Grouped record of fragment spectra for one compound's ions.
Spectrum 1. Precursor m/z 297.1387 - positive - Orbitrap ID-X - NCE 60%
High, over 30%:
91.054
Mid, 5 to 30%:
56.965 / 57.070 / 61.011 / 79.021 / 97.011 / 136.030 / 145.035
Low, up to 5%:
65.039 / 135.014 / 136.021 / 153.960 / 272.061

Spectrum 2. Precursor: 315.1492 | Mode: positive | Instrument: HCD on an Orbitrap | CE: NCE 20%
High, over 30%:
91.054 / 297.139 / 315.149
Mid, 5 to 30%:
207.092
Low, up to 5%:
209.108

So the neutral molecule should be 314.1420 from 297.1387 as [M+H-H2O]+, 314.1419 from 315.1492 as [M+H]+.
Top-ranked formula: C21H18N2O
Major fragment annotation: from the [M+H]+ precursor, 297.139 C21H17N2+; 207.092 C14H11N2+; 91.054 C7H7+
Translate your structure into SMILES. OC(c1ccccc1)c1nc2ccccc2n1Cc1ccccc1
